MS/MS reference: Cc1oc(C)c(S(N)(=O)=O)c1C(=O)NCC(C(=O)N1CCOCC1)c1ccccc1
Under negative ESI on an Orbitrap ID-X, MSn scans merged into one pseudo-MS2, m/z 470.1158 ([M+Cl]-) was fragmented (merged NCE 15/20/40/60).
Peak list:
m/z 41.9983   16 | 61.9704   16 | 79.9809   67 | 91.0550   29 | 117.0344   25 | 174.0228   28 | 217.0284   100 | 434.1392   85.
